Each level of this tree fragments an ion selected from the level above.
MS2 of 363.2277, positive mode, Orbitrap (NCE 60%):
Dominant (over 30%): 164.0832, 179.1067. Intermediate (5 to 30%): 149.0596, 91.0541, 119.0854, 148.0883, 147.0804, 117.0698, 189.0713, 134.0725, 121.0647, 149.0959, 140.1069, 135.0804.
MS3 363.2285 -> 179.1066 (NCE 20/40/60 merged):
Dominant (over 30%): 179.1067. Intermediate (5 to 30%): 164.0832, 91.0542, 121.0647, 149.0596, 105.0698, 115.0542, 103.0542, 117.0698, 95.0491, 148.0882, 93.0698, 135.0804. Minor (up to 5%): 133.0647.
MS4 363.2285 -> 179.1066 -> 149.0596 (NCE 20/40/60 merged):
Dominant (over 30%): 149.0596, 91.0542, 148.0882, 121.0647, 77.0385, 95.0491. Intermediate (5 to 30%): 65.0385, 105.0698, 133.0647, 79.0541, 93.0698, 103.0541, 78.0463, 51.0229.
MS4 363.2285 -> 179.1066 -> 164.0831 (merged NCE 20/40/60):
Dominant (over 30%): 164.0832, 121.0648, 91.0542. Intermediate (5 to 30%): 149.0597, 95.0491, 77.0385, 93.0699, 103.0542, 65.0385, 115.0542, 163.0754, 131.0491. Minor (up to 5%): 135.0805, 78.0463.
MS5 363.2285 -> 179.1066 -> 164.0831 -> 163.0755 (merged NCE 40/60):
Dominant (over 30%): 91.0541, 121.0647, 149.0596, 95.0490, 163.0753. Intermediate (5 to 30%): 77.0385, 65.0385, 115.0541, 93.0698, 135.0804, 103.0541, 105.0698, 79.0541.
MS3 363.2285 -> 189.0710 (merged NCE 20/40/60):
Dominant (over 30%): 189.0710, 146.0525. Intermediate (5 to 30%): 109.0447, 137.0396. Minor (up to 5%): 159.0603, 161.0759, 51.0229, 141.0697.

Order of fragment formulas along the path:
C20H31N2O4+ -(C9H16N2O2)-> C11H15O2+ -(C2H6)-> C9H9O2+
C20H31N2O4+ -(C9H16N2O2)-> C11H15O2+ -(CH3)-> C10H12O2+ -(H)-> C10H11O2+
ADDUCT	[M+H]+
FORMULA	C20H30N2O4
SMILES	COc1cc(C)c(C(C)NC(=O)CN2CCOC3(CCC3)C2)cc1OC
NAME	N-[1-(4,5-dimethoxy-2-methylphenyl)ethyl]-2-{5-oxa-8-azaspiro[3.5]nonan-8-yl}acetamide
